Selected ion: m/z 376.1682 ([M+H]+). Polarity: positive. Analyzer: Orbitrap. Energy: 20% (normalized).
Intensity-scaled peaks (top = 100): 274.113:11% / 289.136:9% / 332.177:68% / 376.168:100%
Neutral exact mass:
375.1594
Write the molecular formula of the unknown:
C19H22FN3O4
Which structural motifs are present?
carboxylic acid, methoxy, secondary amine, aniline nitrogen, benzene ring, pyridine, piperazine
Putative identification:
Gatifloxacin
Resolved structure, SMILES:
O=C(O)c1cn(C2CC2)c2c(OC)c(N3CCNC(C)C3)c(F)cc2c1=O
